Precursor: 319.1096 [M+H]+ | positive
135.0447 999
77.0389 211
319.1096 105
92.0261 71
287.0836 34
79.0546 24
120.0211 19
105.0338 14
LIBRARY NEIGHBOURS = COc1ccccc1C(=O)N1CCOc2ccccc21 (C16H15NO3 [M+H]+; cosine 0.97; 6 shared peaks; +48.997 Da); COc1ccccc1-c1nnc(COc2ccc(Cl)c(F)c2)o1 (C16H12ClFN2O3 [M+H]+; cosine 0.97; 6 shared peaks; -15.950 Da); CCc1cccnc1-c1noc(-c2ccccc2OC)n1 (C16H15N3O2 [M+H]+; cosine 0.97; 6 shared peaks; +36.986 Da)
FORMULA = C16H15FN2O4
FRAGMENTS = 287.0836 C15H12FN2O3+, 92.0261 C6H4O+, 77.0389 C6H5+
NEUTRAL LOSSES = CH4O (methanol) to 287.0836
GROUPS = amide; methoxy; carbamate; benzene ring; aryl fluoride
SMILES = c1(C(=O)Nc2ccc(F)c(NC(=O)OC)c2)ccccc1OC
NAME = methyl N-[2-fluoro-5-(2-methoxybenzamido)phenyl]carbamate
INSTRUMENT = Bruker timsTOF Pro 2
COLLISION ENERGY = 20/40/60 eV combined
CCS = 173.4
